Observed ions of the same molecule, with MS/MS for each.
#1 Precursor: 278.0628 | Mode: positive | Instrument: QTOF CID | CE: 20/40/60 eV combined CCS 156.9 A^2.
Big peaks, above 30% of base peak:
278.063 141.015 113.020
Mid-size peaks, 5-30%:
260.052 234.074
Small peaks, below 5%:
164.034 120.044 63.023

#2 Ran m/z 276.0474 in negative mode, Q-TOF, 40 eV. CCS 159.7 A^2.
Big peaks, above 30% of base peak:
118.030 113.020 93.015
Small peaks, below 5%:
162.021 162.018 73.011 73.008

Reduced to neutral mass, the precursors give 277.0555 from 278.0628 as [M+H]+, 277.0547 from 276.0474 as [M-H]-.
1. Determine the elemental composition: C14H9F2NO3
2. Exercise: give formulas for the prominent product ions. from the [M+H]+ precursor, 260.052 C14H8F2NO2+, 234.074 C13H10F2NO+, 141.015 C7H3F2O+, 113.020 C6H3F2+
3. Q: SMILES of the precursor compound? O=C(O)c1ccc(NC(=O)c2c(F)cccc2F)cc1
4. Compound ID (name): 4-(2,6-difluorobenzamido)benzoic acid
